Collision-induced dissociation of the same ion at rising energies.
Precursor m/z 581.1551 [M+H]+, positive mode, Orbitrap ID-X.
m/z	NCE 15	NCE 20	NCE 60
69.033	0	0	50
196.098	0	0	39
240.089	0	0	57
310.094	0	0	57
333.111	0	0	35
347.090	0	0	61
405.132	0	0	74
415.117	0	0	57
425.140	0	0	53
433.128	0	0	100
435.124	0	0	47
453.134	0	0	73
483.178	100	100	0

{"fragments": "483.178 C23H24FN6O5+; 333.111 C14H14FN6O3+; 69.033 C4H5O+", "formula": "C23H26FN6O9P", "class": "Benzene and substituted derivatives / Aniline and substituted anilines", "smiles": "COc1cc(Nc2ncc(F)c(Nc3ccc4c(n3)N(COP(=O)(O)O)C(=O)C(C)(C)O4)n2)cc(OC)c1OC", "name": "Fostamatinib"}
